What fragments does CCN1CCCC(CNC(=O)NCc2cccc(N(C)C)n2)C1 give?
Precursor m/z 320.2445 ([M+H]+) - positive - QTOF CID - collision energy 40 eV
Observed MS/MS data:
[72.081 (2) 94.065 (2) 106.065 (4) 124.112 (8) 126.128 (7) 135.092 (25) 141.103 (4) 152.119 (2) 169.134 (100) 178.098 (10)]
